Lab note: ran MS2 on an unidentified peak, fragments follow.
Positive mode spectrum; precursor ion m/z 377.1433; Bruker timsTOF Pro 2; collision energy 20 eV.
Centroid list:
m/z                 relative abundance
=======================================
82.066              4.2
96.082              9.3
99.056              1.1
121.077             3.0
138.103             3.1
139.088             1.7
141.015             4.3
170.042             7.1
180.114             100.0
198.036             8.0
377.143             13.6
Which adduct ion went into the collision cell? [M+H]+
So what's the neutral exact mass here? 376.1347
Which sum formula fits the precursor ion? C18H19F2N4O3+
List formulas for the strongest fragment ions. 198.036 C9H6F2NO2+, 170.042 C8H6F2NO+, 141.015 C7H3F2O+, 121.077 C7H9N2+, 96.082 C6H10N+
How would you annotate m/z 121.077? C7H9N2+
Anyone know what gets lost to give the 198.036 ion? C9H13N3O
Which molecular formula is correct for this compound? C18H18F2N4O3
Degree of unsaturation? 11
Which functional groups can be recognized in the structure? amide, benzene ring, pyrrolidine, aryl fluoride
Compound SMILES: Cc1nnc(C23CCC2CCN3C(=O)CNC(=O)c2ccc(F)cc2F)o1
